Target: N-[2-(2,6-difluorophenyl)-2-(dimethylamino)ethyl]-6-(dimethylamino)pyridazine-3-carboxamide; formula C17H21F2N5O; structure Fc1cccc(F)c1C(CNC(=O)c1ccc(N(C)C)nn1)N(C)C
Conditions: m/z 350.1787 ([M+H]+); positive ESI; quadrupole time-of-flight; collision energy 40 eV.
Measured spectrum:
m/z,intensité (%)
305.121,4
184.094,2
150.067,100
122.072,4
122.061,26
95.061,6
94.066,17
93.045,7
81.045,4
79.042,2
Ion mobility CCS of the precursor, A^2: 182.5
